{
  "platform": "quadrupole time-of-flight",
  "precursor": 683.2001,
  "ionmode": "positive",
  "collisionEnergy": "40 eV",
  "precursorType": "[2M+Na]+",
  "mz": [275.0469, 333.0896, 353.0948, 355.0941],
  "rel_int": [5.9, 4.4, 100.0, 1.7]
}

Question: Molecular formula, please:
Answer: C14H19FN2O4S
Question: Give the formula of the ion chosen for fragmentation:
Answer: C28H38F2N4NaO8S2+
Question: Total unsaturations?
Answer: 6
